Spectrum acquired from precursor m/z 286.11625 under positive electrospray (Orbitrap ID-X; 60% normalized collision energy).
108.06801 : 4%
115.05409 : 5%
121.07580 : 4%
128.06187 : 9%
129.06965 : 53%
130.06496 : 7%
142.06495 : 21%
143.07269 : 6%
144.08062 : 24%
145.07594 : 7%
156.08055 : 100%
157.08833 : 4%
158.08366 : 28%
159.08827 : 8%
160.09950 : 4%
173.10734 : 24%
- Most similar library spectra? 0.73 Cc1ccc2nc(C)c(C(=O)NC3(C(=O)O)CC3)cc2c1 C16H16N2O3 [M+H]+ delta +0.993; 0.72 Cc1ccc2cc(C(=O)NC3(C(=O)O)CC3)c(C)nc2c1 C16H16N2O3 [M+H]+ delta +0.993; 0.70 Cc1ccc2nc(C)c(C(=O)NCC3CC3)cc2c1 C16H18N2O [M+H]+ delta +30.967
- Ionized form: [M+H]+
- Theoretical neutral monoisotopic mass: 285.1089
- Based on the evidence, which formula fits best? C13H14F3N3O
- Exercise: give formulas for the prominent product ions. 173.10734 C11H13N2+; 158.08366 C10H10N2+; 156.08055 C11H10N+; 144.08062 C10H10N+; 129.06965 C10H9+
- Suggested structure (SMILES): c1(N)cc2c(cc1N)C1CC2CN(C(=O)C(F)(F)F)C1
